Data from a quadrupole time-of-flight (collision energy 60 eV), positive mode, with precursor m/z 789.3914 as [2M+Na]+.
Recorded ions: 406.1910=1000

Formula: C22H26FN3O2
